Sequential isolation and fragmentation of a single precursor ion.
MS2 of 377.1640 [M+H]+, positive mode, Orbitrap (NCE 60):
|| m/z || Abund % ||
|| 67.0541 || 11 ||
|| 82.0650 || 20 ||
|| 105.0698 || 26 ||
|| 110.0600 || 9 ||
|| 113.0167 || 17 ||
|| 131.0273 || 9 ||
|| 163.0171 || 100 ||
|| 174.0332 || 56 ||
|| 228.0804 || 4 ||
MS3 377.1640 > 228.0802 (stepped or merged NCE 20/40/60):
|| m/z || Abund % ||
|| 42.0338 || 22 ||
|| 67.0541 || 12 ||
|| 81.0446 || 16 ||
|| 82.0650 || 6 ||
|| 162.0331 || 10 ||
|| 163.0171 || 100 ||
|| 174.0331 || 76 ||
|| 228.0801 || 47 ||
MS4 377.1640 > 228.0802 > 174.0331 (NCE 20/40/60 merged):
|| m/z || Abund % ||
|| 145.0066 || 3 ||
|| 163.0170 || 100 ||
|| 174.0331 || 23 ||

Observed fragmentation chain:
C18H25N4O3S+ -(C9H11NO)-> C9H14N3O2S+ -(C4H6)-> C5H8N3O2S+
FORMULA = C18H24N4O3S
SMILES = n1(C)cnc(S(=O)(=O)N2CCC(C(=O)NCCc3ccccc3)CC2)c1
